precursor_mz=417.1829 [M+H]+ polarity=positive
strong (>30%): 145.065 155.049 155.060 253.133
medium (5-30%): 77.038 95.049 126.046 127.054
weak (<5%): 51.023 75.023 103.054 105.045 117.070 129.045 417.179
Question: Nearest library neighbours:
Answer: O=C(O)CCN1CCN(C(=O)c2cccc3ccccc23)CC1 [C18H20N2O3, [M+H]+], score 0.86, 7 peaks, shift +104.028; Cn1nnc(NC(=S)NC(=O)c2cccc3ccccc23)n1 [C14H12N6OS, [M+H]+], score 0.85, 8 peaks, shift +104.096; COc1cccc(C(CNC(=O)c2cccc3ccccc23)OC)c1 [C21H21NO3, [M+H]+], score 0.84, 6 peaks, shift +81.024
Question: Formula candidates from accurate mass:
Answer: C15H31ClFN4O4P (+0.2 ppm), C13H28N4O11 (+0.4 ppm), C23H21FN6O (-1.1 ppm), C20H30FO6P (-1.9 ppm), C12H26F2N8O4S (-2.3 ppm); 68 CHNOPSFCl formulas within 5 ppm
Question: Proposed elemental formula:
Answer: C23H21FN6O
Question: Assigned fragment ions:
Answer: 253.133 C16H17N2O+; 155.049 C11H7O+; 127.054 C10H7+; 77.038 C6H5+
Question: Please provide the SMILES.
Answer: O=C(c1cccc2ccccc12)N1CCN(Cc2nnnn2-c2cccc(F)c2)CC1
Question: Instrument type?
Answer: Orbitrap ID-X, MSn scans merged into one pseudo-MS2
Question: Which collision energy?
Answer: merged NCE 15/20/40/60
